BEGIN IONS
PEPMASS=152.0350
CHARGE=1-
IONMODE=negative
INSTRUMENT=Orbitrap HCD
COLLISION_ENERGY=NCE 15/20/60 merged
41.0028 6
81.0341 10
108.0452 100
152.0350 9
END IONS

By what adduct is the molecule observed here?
[M-H]-
So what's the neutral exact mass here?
153.0426
Formula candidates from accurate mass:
C5H9F2NS (-0.7 ppm), C7H7NO3 (-2.1 ppm)
Suggest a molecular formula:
C7H7NO3
Give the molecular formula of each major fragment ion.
108.0452 C6H6NO-
What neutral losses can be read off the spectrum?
CO2 (carbon dioxide) to 108.0452
Structure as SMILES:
O=C(O)c1ocnc1C1CC1
Identity:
4-cyclopropyl-1,3-oxazole-5-carboxylic acid
